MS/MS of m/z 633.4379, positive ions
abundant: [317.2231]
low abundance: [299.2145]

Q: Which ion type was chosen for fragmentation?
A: [2M+H]+
Q: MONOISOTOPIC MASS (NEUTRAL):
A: 316.2151
Q: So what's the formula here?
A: C19H28N2O2
Q: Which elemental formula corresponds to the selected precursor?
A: C38H57N4O4+
Q: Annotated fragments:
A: 317.2231 C19H29N2O2+
Q: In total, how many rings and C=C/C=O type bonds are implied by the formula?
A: 7
Q: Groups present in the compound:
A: amide; alcohol; aniline nitrogen; benzene ring; piperidine
Q: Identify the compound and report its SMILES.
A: c1ccc(C(=O)N2CCC3(O)CCCCC3C2)cc1NC(C)C
Q: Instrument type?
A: Bruker timsTOF Pro 2
Q: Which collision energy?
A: 20 eV
Q: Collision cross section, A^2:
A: 258.9
